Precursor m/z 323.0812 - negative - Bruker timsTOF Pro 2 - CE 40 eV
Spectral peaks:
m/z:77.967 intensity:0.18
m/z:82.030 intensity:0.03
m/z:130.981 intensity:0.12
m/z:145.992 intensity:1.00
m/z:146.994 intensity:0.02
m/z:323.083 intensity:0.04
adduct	[M-H]-
precursor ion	C13H15N4O4S-
fragments	145.992 C4H4NO3S-; 130.981 C4H3O3S-; 82.030 C4H4NO-; 77.967 NO2S-
formula	C13H16N4O4S
rdbe	8
smiles	O=C1CC(NS(=O)(=O)c2ccco2)C(c2ccnn2C)N1C
